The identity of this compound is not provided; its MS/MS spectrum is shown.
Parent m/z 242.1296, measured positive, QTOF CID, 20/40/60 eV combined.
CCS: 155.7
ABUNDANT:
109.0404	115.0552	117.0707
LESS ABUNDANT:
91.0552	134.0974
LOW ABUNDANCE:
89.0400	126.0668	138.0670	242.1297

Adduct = [M+H]+
Neutral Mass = 241.1215
Fragments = 134.0974 C9H12N+, 117.0707 C9H9+, 115.0552 C9H7+, 109.0404 C5H5N2O+, 91.0552 C7H7+
Formula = C14H15N3O
Smiles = Cc1cc(C(=O)NCC2Cc3ccccc32)[nH]n1
